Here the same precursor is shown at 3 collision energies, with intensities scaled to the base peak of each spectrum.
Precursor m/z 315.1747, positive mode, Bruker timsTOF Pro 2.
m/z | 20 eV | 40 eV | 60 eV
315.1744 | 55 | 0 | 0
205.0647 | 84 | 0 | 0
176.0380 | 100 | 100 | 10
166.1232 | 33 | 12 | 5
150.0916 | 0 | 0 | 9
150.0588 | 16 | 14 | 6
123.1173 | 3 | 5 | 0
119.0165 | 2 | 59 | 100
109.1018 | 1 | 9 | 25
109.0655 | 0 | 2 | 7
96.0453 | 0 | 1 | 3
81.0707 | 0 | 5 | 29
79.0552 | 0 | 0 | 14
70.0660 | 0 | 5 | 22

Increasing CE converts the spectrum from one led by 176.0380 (C6H10NO3S+) to one led by 119.0165 (C4H7O2S+).
Which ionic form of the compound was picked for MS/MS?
[M+H]+
Formula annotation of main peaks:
176.0380 C6H10NO3S+, 166.1232 C10H16NO+, 150.0588 C5H12NO2S+, 119.0165 C4H7O2S+, 109.1018 C8H13+, 81.0707 C6H9+, 79.0552 C6H7+, 70.0660 C4H8N+
Molecular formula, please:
C15H26N2O3S
Translate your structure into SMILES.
CN(C(=O)NCC(C)(C)C1=CCCC1)C1CCS(=O)(=O)C1
Best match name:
1-[2-(cyclopent-1-en-1-yl)-2-methylpropyl]-3-(1,1-dioxo-1lambda6-thiolan-3-yl)-3-methylurea
